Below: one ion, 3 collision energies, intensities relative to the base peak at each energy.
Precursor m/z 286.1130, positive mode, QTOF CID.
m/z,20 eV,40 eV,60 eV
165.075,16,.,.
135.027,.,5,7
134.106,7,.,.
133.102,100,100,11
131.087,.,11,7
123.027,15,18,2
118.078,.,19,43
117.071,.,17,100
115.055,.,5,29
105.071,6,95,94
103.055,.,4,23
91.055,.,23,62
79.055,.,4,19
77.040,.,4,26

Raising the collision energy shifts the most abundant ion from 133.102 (C10H13+) to 117.071 (C9H9+).
ADDUCT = [M+H]+
FORMULA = C14H15N5S
SMILES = CC(C)c1ccc(CSc2ccc3nnnn3n2)cc1
